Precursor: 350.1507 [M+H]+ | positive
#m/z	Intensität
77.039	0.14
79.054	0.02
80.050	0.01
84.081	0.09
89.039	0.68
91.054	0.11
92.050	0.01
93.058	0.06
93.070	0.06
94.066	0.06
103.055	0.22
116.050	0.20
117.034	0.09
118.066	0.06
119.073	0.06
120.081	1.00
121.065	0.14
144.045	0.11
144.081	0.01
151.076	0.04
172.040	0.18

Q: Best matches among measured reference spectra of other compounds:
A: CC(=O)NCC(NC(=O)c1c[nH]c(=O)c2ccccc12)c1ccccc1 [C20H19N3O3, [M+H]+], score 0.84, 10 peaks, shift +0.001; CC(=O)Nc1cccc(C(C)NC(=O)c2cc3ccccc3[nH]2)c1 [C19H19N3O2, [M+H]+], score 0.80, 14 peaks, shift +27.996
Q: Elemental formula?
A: C20H19N3O3
Q: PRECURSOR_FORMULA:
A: C20H20N3O3+
Q: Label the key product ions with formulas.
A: 120.081 C8H10N+, 103.055 C8H7+, 89.039 C7H5+
Q: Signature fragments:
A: 91.054 = benzyl/tropylium, 77.039 = phenyl
Q: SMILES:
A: CC(=O)Nc1ccc(CCNC(=O)c2ccc(-c3cnco3)cc2)cc1
Q: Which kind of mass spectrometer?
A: Bruker timsTOF Pro 2
Q: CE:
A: 60 eV
Q: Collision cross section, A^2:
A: 181.3
